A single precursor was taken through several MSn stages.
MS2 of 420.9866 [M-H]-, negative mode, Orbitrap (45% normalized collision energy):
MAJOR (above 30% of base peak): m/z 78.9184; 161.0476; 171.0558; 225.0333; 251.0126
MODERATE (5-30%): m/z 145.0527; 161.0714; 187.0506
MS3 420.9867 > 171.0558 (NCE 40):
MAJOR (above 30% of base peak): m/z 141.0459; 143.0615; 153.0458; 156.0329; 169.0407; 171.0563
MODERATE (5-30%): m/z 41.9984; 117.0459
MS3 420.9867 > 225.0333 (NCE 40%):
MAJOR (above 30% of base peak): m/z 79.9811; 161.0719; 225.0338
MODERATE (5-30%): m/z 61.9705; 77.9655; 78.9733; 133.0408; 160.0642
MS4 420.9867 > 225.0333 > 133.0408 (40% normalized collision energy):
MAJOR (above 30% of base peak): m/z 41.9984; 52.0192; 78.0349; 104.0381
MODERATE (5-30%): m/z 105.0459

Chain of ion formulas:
C17H14BrN2O4S- -(C8H5BrO)-> C9H9N2O3S-
Formula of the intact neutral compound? C17H15BrN2O4S. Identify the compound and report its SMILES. O=C1CCc2cc(S(=O)(=O)NC(=O)Cc3ccc(Br)cc3)ccc2N1.
